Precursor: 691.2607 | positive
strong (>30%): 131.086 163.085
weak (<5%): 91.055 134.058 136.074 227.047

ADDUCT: [2M+Na]+
FORMULA: C17H22N2O3S
PRECURSOR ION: C34H44N4NaO6S2+
FRAGMENTS: 163.085 C7H12N2NaO+, 131.086 C10H11+
SMILES: CCCCc1nc(CS(=O)(=O)C2CCCc3ccccc32)no1
INSTRUMENT: Bruker timsTOF Pro 2
COLLISION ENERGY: 60 eV
CCS: 255.5
